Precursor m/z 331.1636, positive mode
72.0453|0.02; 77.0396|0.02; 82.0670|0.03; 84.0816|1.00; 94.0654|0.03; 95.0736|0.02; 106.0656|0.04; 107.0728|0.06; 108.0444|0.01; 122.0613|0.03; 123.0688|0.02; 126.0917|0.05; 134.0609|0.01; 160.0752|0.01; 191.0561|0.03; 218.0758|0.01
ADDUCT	[M+H]+
NEUTRAL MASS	330.1555
CANDIDATE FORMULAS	C16H21F3N2O2 (+2.5 ppm), C14H26N4OS2 (+4.6 ppm), C13H22N4O6 (+7.2 ppm), C13H25F3N2O2S (-7.8 ppm), C12H28Cl2N4O2 (-7.9 ppm); 47 CHNOPSFCl formulas within 10 ppm
FORMULA	C16H21F3N2O2
FRAGMENTS	126.0917 C7H12NO+; 107.0728 C7H9N+; 106.0656 C7H8N+; 84.0816 C5H10N+
GROUPS	amide, aniline nitrogen, benzene ring, piperidine, trifluoromethyl
SMILES	CC(=O)N1CCC(Nc2cccc(OCC(F)(F)F)c2C)CC1
INSTRUMENT	Bruker timsTOF Pro 2
COLLISION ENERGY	60 eV
CCS	174.7
